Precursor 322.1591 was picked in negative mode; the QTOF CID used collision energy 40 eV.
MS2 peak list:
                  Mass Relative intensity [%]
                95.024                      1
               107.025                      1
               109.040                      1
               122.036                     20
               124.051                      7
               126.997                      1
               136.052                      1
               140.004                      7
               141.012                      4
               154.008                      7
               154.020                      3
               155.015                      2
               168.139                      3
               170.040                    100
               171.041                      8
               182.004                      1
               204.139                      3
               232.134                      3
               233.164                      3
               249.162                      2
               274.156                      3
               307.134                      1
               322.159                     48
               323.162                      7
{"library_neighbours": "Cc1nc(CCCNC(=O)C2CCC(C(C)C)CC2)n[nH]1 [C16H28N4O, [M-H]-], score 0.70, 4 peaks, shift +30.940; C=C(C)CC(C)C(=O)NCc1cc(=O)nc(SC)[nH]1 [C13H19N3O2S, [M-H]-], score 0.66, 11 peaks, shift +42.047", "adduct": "[M-H]-", "formula": "C16H25N3O2S", "fragments": "170.040 C6H8N3OS-; 154.008 C5H4N3OS-; 122.036 C5H4N3O-", "smiles": "CSc1nc(=O)cc(CNC(=O)C2CC(C)CC(C)(C)C2)[nH]1"}
